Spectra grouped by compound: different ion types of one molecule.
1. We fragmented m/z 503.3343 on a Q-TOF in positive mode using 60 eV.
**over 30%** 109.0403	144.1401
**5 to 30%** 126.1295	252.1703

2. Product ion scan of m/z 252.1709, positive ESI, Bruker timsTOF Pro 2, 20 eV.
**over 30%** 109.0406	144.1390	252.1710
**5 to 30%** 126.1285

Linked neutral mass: 251.1635 from 503.3343 as [2M+H]+; 251.1636 from 252.1709 as [M+H]+
- Best-fit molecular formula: C13H21N3O2
- Product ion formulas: from the [M+H]+ precursor, 144.1390 C8H18NO+, 126.1285 C8H16N+, 109.0406 C5H5N2O+
- Identify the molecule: [1-(5-methyl-1H-pyrazole-4-carbonyl)-3-(propan-2-yl)pyrrolidin-3-yl]methanol
- Predicted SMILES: Cc1[nH]ncc1C(=O)N1CCC(CO)(C(C)C)C1
